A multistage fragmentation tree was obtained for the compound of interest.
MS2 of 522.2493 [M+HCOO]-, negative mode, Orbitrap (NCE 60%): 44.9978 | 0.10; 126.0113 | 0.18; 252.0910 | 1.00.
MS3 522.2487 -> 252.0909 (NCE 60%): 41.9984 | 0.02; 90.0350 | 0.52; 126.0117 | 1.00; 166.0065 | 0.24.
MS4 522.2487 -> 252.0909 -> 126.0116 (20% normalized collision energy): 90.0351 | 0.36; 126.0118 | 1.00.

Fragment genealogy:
C25H37ClN5O5- -(C13H22N2O4)-> C12H15ClN3O- -(C6H10N2O)-> C6H5ClN-
FORMULA: C24H36ClN5O3
SMILES: Clc1ccccc1NC(=O)CN1CCN(C(=O)NC2CCN(C(=O)C(CC)CC)CC2)CC1
